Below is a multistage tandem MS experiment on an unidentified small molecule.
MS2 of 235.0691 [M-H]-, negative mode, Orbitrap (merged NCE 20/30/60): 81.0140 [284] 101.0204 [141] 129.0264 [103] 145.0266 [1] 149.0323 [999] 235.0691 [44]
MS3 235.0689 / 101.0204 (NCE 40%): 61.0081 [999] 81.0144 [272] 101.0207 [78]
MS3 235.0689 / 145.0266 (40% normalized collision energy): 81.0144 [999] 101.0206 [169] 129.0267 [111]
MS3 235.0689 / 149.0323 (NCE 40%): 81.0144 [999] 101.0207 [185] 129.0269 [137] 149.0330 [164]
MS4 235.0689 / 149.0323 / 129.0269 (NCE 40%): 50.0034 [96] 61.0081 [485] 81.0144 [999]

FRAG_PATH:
C9H10F3N2O2-, minus C4H6O2 gives C5H4F3N2-, minus FH gives C5H3F2N2-
FORMULA: C9H11F3N2O2
SMILES: n1(CC(C)C(=O)O)nc(C(F)(F)F)cc1C
